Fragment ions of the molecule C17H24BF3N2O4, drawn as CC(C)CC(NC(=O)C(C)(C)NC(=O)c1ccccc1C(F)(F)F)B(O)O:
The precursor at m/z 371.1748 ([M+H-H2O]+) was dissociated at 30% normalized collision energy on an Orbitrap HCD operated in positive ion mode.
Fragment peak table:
major [over 30%]: 173.021 [C8H4F3O+] / 230.079. moderate [5 to 30%]: 371.175 [C17H23BF3N2O3+]. minor [up to 5%]: 142.103 [C6H13BNO2+] / 174.024 / 182.135.
